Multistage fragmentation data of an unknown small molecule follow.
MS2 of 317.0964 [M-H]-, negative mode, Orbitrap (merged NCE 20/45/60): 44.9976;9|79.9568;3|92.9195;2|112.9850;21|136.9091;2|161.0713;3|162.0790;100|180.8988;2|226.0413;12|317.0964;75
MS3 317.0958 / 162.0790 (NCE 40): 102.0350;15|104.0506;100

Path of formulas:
C16H17N2O3S-, minus C7H7O2S gives C9H10N2O-
1. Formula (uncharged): C16H18N2O3S
2. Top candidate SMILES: CNC(=O)Cc1ccc(NS(=O)(=O)Cc2ccccc2)cc1
